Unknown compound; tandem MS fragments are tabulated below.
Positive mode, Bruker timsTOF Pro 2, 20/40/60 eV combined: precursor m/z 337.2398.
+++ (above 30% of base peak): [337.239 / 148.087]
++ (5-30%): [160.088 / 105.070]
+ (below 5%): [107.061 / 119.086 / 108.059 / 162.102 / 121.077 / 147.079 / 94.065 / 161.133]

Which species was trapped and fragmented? [M+H]+
Q: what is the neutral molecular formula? C21H28N4
SMILES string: Cc1cccc(C(NCc2cnc3nc(C)cc(C)n23)C(C)(C)C)c1
